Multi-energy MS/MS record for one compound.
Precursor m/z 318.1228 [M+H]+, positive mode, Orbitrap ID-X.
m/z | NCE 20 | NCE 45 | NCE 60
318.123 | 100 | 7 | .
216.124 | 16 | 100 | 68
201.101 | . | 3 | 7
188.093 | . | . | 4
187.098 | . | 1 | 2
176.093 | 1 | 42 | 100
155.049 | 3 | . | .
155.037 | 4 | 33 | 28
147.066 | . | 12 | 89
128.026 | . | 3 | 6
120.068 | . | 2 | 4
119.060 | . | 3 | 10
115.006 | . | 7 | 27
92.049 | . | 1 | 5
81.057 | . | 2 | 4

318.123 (C14H17ClN7+) rules the low-energy spectrum, and 176.093 (C8H10N5+) rules the high-energy one.
Formula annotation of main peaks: 216.124 C11H14N5+, 176.093 C8H10N5+, 155.037 C7H8ClN2+, 147.066 C7H7N4+, 115.006 C4H4ClN2+
Molecular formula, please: C14H16ClN7
Output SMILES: Cc1nc(N2CC(Cn3cc(Cl)cn3)C2)c2cnn(C)c2n1
